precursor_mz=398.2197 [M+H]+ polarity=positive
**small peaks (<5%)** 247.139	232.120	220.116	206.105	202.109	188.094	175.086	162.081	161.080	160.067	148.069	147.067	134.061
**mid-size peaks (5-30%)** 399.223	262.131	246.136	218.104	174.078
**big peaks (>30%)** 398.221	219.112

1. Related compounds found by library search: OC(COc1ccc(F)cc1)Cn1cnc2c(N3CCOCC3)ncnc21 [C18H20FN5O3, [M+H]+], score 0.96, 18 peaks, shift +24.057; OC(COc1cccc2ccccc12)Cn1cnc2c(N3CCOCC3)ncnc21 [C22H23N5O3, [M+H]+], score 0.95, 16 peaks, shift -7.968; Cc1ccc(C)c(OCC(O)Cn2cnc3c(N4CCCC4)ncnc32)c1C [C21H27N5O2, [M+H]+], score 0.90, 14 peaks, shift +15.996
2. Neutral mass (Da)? 397.2114
3. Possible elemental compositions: C14H33ClN7O2P (+0.6 ppm), C21H27N5O3 (+2.6 ppm), C19H24FN9 (-3.6 ppm), C21H35NO2S2 (+3.8 ppm), C16H33F2N5S2 (-5.3 ppm); 55 CHNOPSFCl formulas within 10 ppm
4. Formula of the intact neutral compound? C21H27N5O3
5. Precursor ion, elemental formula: C21H28N5O3+
6. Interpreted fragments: 262.131 C12H16N5O2+; 246.136 C12H16N5O+; 218.104 C10H12N5O+; 206.105 C9H12N5O+; 174.078 C8H8N5+
7. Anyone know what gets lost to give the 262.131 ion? C9H12O
8. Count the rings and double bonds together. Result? 11
9. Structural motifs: alcohol, benzene ring, morpholine, imidazole, pyrimidine
10. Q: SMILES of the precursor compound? Cc1ccc(C)c(OCC(O)Cn2cnc3c(N4CCOCC4)ncnc32)c1C
11. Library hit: 1-[6-(morpholin-4-yl)-9H-purin-9-yl]-3-(2,3,6-trimethylphenoxy)propan-2-ol
12. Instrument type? Bruker timsTOF Pro 2
13. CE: stepped 20/40/60 eV
14. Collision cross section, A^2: 200.9
